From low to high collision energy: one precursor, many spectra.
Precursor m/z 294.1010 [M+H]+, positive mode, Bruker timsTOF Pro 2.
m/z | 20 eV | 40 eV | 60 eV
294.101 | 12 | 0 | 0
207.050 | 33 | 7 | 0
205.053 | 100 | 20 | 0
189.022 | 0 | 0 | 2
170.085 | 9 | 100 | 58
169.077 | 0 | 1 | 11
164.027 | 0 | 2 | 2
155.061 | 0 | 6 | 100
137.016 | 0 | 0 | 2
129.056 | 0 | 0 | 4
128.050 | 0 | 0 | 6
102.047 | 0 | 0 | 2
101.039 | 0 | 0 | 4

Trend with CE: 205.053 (C11H10ClN2+) dominant early, 155.061 (C10H7N2+) dominant late.
Write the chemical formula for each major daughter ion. 205.053 C11H10ClN2+; 170.085 C11H10N2+; 169.077 C11H9N2+; 155.061 C10H7N2+
Top-ranked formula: C14H16ClN3O2
Give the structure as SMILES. COCC(=O)NC(c1ccc(Cl)cc1)c1nccn1C
